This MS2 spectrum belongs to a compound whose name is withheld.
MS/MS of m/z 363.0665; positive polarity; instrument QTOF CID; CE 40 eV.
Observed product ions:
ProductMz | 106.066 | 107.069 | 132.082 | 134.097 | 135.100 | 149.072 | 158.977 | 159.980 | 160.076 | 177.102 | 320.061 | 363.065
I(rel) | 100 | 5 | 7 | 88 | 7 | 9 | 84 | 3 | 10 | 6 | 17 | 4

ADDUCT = [M+H]+
FORMULA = C18H16Cl2N2O2
SMILES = NC(=O)c1cccc2c1CCCN2C(=O)Cc1ccc(Cl)c(Cl)c1
